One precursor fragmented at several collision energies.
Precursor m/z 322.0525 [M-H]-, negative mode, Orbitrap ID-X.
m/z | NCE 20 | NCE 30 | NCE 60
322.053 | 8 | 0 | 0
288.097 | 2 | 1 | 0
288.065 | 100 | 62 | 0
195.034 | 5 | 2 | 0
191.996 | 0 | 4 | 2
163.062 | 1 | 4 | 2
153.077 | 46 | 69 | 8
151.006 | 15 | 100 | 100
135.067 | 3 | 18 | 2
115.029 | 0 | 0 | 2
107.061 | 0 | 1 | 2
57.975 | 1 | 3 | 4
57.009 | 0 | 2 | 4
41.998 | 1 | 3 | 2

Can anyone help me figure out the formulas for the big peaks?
153.077 C6H9N4O-, 135.067 C6H7N4-
Composition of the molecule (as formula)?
C13H14ClN5OS
Candidate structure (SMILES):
C(=S)(NNC(=O)c1cn(C)nc1C)Nc1ccc(Cl)cc1
